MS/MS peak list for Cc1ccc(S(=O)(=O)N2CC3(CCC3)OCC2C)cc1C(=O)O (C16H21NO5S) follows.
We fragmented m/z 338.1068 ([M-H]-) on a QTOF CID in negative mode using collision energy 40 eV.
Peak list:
63.9637 (7, O2S-), 64.9710 (12, HO2S-), 140.1078 (10, C8H14NO-), 154.0088 (4, C7H6O2S-), 204.0701 (100, C8H14NO3S-)
CCS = 178.9
